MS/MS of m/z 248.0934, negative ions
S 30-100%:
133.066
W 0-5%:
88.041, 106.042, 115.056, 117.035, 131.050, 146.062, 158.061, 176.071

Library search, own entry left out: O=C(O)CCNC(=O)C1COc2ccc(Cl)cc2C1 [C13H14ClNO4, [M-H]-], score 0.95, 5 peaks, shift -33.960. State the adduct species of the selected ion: [M-H]-. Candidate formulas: C13H15NO4 (+2.3 ppm), C14H11N5 (-3.1 ppm), C8H16ClN5O2 (+5.7 ppm), C7H16N5O3P (+6.4 ppm), C8H15F4NO3 (+7.5 ppm); 10 CHNOPSFCl formulas within 10 ppm. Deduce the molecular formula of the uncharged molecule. C13H15NO4. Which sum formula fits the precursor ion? C13H14NO4-. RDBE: 7. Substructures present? carboxylic acid, amide, benzene ring. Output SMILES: O=C(O)CCNC(=O)C1COc2ccccc2C1. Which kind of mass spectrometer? Bruker timsTOF Pro 2. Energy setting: 40 eV.
